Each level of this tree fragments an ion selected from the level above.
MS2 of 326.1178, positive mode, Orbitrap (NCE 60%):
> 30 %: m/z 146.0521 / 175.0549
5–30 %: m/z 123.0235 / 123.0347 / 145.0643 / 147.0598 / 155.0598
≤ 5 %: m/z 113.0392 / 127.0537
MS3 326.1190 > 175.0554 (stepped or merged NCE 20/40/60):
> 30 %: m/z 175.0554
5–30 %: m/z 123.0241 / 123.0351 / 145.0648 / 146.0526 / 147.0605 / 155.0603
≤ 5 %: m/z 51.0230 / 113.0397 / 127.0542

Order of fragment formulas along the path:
C19H17FNO3+ -(C8H9NO2)-> C11H8FO+
adduct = [M+H]+
formula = C19H16FNO3
name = 4-[({[5-(2-fluorophenyl)furan-2-yl]methyl}amino)methyl]benzoic acid
smiles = O=C(O)c1ccc(CNCc2ccc(-c3ccccc3F)o2)cc1
